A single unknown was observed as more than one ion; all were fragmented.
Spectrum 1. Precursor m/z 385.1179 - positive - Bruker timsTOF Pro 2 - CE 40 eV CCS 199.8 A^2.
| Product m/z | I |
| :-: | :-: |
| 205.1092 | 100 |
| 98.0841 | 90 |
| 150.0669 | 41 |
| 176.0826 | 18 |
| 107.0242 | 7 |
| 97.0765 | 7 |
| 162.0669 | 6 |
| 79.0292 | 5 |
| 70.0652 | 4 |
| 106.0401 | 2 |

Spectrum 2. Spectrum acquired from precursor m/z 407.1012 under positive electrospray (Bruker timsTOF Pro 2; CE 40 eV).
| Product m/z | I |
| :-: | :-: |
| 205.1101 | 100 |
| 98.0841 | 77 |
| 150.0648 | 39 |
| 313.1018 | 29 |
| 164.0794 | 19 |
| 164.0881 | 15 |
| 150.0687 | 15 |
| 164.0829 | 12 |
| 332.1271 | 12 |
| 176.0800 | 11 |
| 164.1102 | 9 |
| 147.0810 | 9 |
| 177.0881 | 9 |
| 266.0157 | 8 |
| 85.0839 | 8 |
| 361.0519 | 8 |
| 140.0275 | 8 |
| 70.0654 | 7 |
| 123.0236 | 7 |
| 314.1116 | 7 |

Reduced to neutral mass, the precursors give 384.1106 from 385.1179 as [M+H]+; 384.1120 from 407.1012 as [M+Na]+.
Molecular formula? C18H17ClN6O2. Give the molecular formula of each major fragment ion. from the [M+H]+ precursor, 205.1092 C10H13N4O+, 176.0826 C9H10N3O+, 150.0669 C7H8N3O+, 107.0242 C5H3N2O+, 98.0841 C5H10N2+. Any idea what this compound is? 2-(4-{[3-(4-chlorophenyl)-1,2,4-oxadiazol-5-yl]methyl}piperazine-1-carbonyl)pyrazine. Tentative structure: O=C(c1cnccn1)N1CCN(Cc2nc(-c3ccc(Cl)cc3)no2)CC1.
